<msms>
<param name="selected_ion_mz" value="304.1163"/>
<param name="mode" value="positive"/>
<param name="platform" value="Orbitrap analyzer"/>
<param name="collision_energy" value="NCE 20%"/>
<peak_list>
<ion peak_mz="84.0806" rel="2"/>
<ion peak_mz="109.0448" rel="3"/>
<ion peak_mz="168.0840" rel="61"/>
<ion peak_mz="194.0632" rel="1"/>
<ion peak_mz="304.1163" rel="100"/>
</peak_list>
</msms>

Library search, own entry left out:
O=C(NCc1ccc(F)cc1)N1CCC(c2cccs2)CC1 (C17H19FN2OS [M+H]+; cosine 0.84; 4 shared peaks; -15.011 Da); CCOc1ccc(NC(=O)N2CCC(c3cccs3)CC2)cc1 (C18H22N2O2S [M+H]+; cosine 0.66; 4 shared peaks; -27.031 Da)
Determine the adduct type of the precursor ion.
[M+H]+
What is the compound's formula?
C17H18FNOS
Precursor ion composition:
C17H19FNOS+
Major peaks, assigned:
168.0840 C9H14NS+
Informative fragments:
109.0448 = fluorobenzyl
Top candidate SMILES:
c1(CC(=O)N2CCC(c3ccsc3)CC2)ccc(F)cc1
